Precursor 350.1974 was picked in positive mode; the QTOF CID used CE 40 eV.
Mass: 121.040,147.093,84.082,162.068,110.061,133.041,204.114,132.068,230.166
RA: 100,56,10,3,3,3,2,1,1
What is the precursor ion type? [M+H]+
Composition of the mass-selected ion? C20H24N5O+
Main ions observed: 147.093 C9H11N2+; 121.040 C6H5N2O+; 84.082 C5H10N+
Formula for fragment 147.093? C9H11N2+
How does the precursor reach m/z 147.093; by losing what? C11H13N3O
Molecular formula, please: C20H23N5O
How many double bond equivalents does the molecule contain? 12
What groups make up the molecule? urea, benzene ring, pyridine, piperidine, imidazole
Resolved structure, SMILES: CCc1nc2ccccc2n1C1CCN(C(=O)Nc2ccncc2)CC1
What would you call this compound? 4-(2-ethyl-1H-1,3-benzodiazol-1-yl)-N-(pyridin-4-yl)piperidine-1-carboxamide
